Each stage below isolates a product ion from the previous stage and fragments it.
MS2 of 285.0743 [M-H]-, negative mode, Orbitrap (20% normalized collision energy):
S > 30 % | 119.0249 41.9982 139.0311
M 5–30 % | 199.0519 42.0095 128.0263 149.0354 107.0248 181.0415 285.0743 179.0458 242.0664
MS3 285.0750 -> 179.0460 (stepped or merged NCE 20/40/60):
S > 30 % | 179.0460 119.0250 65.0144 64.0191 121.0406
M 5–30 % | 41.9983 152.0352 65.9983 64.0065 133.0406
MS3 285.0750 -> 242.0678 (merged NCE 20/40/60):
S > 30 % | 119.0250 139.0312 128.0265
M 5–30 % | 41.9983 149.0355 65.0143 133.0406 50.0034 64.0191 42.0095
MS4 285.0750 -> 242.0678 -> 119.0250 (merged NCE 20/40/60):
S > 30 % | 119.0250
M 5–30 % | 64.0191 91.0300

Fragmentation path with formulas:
C9H10FN6O4- -(CHNO)-> C8H9FN5O3-
{"formula": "C9H11FN6O4", "smiles": "[N-]=[N+]=NC1C(CO)OC(n2cc(F)c(N)nc2=O)C1O"}
